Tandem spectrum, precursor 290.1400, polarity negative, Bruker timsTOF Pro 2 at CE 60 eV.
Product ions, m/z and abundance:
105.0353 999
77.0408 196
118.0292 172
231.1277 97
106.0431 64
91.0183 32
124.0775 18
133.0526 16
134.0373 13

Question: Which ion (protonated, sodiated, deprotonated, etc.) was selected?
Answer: [M-H]-
Question: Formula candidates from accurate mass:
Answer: C16H21NO4 (+0.7 ppm), C9H18F5N5 (-3.3 ppm), C17H17N5 (-3.8 ppm); 17 CHNOPSFCl formulas within 10 ppm
Question: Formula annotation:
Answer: C16H21NO4
Question: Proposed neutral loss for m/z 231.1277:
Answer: C2H3O2
Question: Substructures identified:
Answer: carboxylic acid, methoxy, tertiary amine, benzene ring, morpholine
Question: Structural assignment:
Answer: COc1ccc(C(=O)O)cc1CN1CCOC2CCCC21
